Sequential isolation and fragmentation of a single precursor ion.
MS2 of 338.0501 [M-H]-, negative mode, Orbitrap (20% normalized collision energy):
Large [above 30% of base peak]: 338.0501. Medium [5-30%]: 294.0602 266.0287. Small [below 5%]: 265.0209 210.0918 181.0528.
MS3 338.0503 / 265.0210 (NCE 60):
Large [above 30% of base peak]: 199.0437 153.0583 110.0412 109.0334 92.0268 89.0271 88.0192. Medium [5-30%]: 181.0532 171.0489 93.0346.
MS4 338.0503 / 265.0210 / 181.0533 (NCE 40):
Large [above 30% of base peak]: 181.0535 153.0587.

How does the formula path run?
C15H13FNO5S-, minus C3H5O2 gives C12H8FNO3S-
Formula: C15H14FNO5S
Smiles: c1cc(OCC)cc(S(=O)(=O)Nc2ccc(C(=O)O)cc2F)c1
